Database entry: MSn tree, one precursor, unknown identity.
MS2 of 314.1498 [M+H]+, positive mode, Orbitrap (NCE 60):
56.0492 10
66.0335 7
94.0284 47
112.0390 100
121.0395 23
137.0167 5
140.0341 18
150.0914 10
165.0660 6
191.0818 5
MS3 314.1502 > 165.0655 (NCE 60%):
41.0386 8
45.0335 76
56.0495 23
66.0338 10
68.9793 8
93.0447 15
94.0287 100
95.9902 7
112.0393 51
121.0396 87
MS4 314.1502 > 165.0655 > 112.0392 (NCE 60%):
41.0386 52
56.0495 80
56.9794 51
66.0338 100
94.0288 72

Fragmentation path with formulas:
C17H20N3O3+ -(C9H11NO)-> C8H9N2O2+ -(C3H3N)-> C5H6NO2+
FORMULA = C17H19N3O3
SMILES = COc1cccc(N2CCN(C(=O)c3cccc(=O)[nH]3)CC2)c1
